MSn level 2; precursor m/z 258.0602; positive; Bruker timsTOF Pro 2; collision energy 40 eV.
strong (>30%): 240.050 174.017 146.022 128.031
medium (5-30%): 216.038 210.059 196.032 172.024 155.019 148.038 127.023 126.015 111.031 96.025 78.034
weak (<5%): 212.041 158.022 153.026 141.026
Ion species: [M+H]+
Which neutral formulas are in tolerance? C9H6F3N5O (+1.9 ppm), C10H11NO7 (-2.4 ppm), C6H16ClN5S2 (-2.5 ppm), C8H17Cl2N3S (+3.5 ppm), C7H12FNO8 (-6.9 ppm); 22 CHNOPSFCl formulas within 10 ppm
Identify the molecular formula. C9H6F3N5O
Write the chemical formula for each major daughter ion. 240.050 C9H5F3N5+, 146.022 C6H3F3N+, 128.031 C6H4F2N+
Structure, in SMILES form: O=C(Nc1nnc[nH]1)c1ccc(C(F)(F)F)nc1
Name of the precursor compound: N-(4H-1,2,4-triazol-3-yl)-6-(trifluoromethyl)pyridine-3-carboxamide
